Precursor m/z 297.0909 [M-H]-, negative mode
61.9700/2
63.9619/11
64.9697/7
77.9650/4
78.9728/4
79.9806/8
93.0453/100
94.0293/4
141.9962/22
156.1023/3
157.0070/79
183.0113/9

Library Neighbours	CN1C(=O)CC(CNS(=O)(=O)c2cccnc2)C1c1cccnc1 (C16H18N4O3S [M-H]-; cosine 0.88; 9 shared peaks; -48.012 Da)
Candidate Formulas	C11H20FO6P (+0.1 ppm), C12H20ClFO5 (-0.5 ppm), C13H18N2O4S (-1.9 ppm), C15H19ClO4 (+3.3 ppm), C13H15F5O2 (-3.5 ppm); 21 CHNOPSFCl formulas within 5 ppm
Formula	C13H18N2O4S
Fragments	157.0070 C5H5N2O2S-; 141.9962 C5H4NO2S-; 63.9619 O2S-
Smiles	O=C(O)C1CCC(CNS(=O)(=O)c2cccnc2)CC1
Name	(1r,4r)-4-[(pyridine-3-sulfonamido)methyl]cyclohexane-1-carboxylic acid
Instrument	Orbitrap ID-X
Collision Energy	NCE 60
